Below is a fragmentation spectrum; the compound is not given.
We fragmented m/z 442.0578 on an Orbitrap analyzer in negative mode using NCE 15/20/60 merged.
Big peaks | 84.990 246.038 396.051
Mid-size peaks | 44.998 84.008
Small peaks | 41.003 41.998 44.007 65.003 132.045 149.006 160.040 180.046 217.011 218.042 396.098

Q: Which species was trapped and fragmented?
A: [M+HCOO]-
Q: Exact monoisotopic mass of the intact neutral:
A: 397.0596
Q: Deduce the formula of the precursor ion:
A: C19H15F3NO6S-
Q: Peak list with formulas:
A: 396.051 C18H13F3NO4S-, 246.038 C13H6F2NO2-, 84.990 CF3O-, 84.008 C3H2NO2-, 41.998 CNO-
Q: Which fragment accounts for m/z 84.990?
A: CF3O-
Q: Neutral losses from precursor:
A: CH2O2 (formic acid from the adduct) to 396.051
Q: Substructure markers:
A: 41.998 = cyanate
Q: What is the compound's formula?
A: C18H14F3NO4S
Q: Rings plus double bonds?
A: 11
Q: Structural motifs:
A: amide, alcohol, benzene ring, furan, thiophene, trifluoromethyl
Q: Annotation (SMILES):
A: O=C(NCC(O)c1ccc(-c2cccs2)o1)c1ccc(OC(F)(F)F)cc1
